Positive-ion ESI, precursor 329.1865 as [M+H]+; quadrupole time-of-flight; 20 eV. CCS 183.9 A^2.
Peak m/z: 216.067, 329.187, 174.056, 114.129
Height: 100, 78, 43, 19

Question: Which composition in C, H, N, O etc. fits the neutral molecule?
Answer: C19H24N2O3
Question: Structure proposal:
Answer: Cc1ccc2c(c1)C(=O)N(CCC(=O)N(C)CC1CCCC1)C2=O
